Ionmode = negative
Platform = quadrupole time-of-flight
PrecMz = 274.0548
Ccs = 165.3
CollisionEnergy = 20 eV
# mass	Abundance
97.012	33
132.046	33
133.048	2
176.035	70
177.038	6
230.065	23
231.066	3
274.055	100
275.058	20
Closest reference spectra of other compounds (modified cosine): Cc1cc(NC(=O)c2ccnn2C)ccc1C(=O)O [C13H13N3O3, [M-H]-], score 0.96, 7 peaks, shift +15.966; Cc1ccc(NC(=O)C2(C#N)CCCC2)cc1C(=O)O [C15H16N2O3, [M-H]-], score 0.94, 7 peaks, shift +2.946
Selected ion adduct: [M-H]-
Q: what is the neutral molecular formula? C14H13NO3S
m/z 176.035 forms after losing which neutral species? C5H6S
Functional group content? carboxylic acid, amide, benzene ring, thiophene
Tentative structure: Cc1ccc(C(=O)Nc2ccc(C(=O)O)c(C)c2)s1
